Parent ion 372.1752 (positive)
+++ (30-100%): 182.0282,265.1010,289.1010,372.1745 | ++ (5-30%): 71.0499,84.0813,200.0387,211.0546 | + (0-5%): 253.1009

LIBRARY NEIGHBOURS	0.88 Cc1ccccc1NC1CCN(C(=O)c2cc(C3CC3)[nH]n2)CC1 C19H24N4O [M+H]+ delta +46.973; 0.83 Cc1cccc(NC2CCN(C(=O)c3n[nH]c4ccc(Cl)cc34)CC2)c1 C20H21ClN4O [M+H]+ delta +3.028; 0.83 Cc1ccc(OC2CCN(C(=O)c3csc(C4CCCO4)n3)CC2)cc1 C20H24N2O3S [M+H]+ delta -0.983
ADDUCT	[M+H]+
FORMULA	C20H25N3O2S
PRECURSOR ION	C20H26N3O2S+
RDBE	10
SMILES	c1cc(C)cc(NC2CCN(C(=O)c3csc(C4CCCO4)n3)CC2)c1
INSTRUMENT	Bruker timsTOF Pro 2
COLLISION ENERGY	20/40/60 eV combined
CCS	183.4
